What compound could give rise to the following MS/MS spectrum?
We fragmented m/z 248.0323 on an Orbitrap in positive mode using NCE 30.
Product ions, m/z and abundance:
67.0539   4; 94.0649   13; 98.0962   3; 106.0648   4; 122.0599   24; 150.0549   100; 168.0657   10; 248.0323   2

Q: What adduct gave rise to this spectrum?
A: [M+H]+
Q: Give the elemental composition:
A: C8H10NO6P
Q: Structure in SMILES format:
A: Cc1ncc(COP(=O)(O)O)c(C=O)c1O
Q: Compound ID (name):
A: pyridoxal phosphate
